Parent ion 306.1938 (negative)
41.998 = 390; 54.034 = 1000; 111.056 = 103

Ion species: [M-H]-. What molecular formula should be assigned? C15H25N5O2. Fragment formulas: 111.056 C5H7N2O-; 54.034 C3H4N-; 41.998 CNO-. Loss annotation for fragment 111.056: C10H17N3O. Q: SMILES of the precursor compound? CCNC(=O)N1CCC(NC(=O)c2cc(C(C)C)nn2C)C1. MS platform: Orbitrap ID-X. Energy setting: 60% (normalized).
